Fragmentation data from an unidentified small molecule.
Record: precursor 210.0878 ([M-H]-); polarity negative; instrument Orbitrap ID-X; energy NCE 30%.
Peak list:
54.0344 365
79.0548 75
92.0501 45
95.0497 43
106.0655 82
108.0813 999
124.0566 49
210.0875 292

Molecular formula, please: C9H13N3O3. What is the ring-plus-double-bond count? 5. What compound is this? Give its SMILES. Cn1cc(C2OCCCC2C(=O)O)nn1.
